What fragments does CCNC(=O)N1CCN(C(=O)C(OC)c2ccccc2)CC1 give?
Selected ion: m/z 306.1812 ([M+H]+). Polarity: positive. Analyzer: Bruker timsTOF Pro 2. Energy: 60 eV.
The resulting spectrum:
77.0395 : 21 [C6H5+]
79.0549 : 22 [C6H7+]
91.0551 : 100 [C7H7+]
103.0544 : 15 [C8H7+]
105.0704 : 75 [C8H9+]
106.0659 : 17 [C7H8N+]
115.0546 : 13
132.0817 : 17 [C9H10N+]
